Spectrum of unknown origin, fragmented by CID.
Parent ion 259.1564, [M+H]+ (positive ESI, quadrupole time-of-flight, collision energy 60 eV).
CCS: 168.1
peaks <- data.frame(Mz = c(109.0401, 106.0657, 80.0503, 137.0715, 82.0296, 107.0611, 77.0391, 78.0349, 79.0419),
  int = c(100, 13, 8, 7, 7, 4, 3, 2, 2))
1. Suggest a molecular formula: C14H18N4O
2. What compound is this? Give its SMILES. CCn1ncc(C(=O)NC(C)c2cccnc2)c1C
